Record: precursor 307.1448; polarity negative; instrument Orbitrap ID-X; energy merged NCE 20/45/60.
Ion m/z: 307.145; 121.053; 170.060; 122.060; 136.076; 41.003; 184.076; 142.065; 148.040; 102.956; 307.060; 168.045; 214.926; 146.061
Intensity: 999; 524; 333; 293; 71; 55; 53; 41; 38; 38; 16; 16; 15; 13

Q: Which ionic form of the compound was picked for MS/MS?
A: [M-H]-
Q: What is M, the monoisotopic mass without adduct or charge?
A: 308.1525
Q: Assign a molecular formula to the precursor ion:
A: C19H19N2O2-
Q: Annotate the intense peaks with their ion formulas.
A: 170.060 C11H8NO-, 136.076 C8H10NO-, 122.060 C7H8NO-, 121.053 C7H7NO-, 41.003 C2HO-
Q: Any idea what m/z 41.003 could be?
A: C2HO-
Q: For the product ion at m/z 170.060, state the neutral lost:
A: C8H11NO
Q: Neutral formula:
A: C19H20N2O2
Q: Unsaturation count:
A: 11
Q: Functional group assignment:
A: amide; methoxy; benzene ring; indole
Q: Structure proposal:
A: c1c[nH]c2cccc(CCC(=O)Nc3cc(C)ccc3OC)c12
Q: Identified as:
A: 3-(1H-INDOL-4-YL)-N-(2-METHOXY-5-METHYLPHENYL)PROPANAMIDE
